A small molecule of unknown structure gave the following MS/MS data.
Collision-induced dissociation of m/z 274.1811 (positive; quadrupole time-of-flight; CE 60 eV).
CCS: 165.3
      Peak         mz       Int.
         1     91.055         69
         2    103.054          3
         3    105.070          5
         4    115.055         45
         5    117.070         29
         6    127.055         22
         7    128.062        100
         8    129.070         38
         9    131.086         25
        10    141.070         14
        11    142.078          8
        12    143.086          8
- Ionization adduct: [M+H]+
- Neutral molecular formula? C17H23NO2
- SMILES: O=C(O)CCN1CCCC2(CCCc3ccccc32)C1
